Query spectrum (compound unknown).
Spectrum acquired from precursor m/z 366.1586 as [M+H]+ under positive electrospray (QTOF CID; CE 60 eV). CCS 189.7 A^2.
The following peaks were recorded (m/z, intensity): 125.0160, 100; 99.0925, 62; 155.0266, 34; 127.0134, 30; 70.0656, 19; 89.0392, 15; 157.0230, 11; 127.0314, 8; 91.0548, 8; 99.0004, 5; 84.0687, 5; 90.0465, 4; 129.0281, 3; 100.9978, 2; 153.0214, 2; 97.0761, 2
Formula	C18H24ClN3O3
Smiles	COc1ccc(Cl)cc1CC(=O)N1CCN(CC(=O)NC2CC2)CC1
